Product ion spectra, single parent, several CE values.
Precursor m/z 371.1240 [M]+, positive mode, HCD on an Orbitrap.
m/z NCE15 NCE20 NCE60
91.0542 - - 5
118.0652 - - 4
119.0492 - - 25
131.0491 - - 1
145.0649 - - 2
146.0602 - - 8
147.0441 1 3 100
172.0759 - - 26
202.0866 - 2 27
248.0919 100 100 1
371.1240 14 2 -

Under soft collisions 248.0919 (C13H14NO4+) leads; under hard collisions 147.0441 (C9H7O2+) leads.
fragments	248.0919 C13H14NO4+, 202.0866 C12H12NO2+, 172.0759 C11H10NO+, 147.0441 C9H7O2+, 119.0492 C8H7O+
formula	C19H19N2O6+
smiles	O=C(C=Cc1ccc(O)cc1)NC(CC[n+]1cccc(C(=O)O)c1)C(=O)O
